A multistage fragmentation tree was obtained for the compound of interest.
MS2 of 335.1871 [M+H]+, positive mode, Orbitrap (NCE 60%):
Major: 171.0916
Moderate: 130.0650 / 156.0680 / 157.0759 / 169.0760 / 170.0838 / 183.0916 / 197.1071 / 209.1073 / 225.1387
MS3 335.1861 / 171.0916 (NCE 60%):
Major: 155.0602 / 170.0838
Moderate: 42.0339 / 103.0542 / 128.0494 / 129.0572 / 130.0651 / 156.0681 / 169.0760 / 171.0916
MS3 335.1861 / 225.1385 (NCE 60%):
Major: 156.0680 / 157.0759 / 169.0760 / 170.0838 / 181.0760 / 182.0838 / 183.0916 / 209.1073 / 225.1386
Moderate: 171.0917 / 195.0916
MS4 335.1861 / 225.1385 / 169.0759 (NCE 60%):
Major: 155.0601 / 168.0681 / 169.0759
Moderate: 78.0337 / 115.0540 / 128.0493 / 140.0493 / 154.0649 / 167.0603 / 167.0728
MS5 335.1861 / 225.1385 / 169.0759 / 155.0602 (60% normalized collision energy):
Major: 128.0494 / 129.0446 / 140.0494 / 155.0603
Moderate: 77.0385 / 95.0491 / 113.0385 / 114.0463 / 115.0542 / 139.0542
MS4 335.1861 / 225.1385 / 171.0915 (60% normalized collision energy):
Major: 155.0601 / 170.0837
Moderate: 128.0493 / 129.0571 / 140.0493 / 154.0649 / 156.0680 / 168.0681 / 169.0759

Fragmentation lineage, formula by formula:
C20H23N4O+, minus C9H12N2O gives C11H11N2+
C20H23N4O+, minus C5H6N2O gives C15H17N2+, minus C4H8 gives C11H9N2+, minus CH2 gives C10H7N2+
C20H23N4O+, minus C5H6N2O gives C15H17N2+, minus C4H6 gives C11H11N2+
{"formula": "C20H22N4O", "smiles": "Cc1cnc(OCC2CCCN(c3ccnc4ccccc34)C2)nc1"}
